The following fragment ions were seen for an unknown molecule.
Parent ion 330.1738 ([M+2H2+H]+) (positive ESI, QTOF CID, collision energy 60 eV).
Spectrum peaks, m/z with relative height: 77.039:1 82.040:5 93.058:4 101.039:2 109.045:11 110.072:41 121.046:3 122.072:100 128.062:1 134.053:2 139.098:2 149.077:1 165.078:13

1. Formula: C16H23NO4S
2. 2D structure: CC(C)(C)C1OCCCC1CNC(=O)c1ccc(C(=O)O)s1
3. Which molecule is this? 5-{[(2-tert-butyloxan-3-yl)methyl]carbamoyl}thiophene-2-carboxylic acid
